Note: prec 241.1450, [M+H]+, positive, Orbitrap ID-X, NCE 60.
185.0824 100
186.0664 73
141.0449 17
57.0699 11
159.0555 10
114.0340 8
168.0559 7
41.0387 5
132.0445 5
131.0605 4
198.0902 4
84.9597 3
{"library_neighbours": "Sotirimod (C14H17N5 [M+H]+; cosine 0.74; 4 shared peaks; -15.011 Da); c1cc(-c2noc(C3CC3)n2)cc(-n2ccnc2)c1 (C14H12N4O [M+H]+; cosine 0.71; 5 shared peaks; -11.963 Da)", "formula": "C14H16N4", "diagnostic_ions": "57.0699 = butyl cation", "class": "Imidazoquinolines", "smiles": "CC(C)Cn1cnc2c(N)nc3ccccc3c21", "name": "Imiquimod"}
